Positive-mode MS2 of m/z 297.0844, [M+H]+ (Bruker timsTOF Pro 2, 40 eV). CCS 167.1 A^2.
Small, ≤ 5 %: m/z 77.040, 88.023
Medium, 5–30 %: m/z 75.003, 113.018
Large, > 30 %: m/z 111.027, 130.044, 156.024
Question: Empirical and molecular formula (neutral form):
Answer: C12H16N4OS2
Question: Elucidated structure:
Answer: n1nc(NC(=O)N(C)C(C)c2cccs2)sc1CC
